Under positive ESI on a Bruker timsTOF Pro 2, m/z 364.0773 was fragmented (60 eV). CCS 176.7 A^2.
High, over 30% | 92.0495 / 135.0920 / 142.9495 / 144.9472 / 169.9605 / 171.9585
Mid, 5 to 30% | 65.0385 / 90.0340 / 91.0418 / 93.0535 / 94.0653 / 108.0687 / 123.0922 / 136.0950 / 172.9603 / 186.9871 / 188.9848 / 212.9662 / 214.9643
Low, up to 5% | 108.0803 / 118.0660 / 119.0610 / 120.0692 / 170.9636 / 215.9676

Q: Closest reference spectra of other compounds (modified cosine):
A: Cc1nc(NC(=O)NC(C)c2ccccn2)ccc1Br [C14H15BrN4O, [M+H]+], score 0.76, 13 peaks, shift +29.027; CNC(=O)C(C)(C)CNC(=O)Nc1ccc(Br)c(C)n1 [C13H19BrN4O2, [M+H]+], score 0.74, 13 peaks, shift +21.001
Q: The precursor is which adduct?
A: [M+H]+
Q: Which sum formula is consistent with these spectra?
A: C15H18BrN5O
Q: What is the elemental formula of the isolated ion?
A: C15H19BrN5O+
Q: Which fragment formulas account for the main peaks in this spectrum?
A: 212.9662 C7H6BrN2O+; 169.9605 C6H5BrN+; 135.0920 C8H11N2+; 92.0495 C6H6N+; 90.0340 C6H4N+
Q: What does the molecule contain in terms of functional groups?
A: urea; pyridine; aryl bromide
Q: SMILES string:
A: Cc1nc(NC(=O)NCc2cccnc2N(C)C)ccc1Br
